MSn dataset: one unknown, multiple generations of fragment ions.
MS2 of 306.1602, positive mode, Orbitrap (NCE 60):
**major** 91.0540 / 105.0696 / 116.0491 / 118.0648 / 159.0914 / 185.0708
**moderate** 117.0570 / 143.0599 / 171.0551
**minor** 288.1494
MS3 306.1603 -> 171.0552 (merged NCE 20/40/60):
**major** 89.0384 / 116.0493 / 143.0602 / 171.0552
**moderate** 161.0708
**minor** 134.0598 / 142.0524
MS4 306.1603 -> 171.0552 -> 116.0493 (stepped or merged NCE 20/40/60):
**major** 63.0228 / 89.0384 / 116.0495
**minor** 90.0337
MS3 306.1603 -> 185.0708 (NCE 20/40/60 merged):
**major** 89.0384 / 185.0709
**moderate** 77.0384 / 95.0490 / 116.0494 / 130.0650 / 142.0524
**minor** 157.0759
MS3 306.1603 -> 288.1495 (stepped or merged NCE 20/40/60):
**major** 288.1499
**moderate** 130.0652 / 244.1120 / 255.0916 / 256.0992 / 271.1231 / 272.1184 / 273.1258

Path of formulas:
C19H20N3O+ -(C9H13N)-> C10H7N2O+ -(C2HNO)-> C8H6N+
C19H20N3O+ -(C8H11N)-> C11H9N2O+
C19H20N3O+ -(H2O)-> C19H18N3+
1. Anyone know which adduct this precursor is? [M+H]+
2. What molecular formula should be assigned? C19H19N3O
3. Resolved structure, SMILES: Cc1ccc(C)c(NC(=O)c2cc(C)nn2-c2ccccc2)c1
